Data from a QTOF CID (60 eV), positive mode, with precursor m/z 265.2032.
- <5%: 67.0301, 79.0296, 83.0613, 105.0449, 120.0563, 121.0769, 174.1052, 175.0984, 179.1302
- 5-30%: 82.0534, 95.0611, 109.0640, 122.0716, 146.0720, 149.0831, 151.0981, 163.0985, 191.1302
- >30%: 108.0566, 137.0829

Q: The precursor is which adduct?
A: [M+H]+
Q: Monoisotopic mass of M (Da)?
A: 264.1950
Q: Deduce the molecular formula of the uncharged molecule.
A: C14H24N4O
Q: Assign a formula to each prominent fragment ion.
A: 137.0829 C6H9N4+, 109.0640 C7H9O+, 108.0566 C5H6N3+
Q: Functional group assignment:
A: piperidine, pyrimidine
Q: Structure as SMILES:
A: Cc1cc(N2CCC(OCC(C)C)CC2)nc(N)n1
